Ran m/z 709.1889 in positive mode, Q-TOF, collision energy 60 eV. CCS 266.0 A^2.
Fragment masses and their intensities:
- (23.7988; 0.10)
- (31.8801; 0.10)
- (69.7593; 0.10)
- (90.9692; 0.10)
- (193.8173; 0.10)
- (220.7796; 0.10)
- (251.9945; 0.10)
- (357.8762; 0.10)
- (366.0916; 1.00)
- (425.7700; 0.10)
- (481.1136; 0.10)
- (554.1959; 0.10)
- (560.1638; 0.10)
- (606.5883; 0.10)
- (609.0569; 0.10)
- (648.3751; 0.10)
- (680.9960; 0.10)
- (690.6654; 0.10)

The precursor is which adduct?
[2M+Na]+
What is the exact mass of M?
343.1009
Write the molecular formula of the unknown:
C16H22ClNO3S
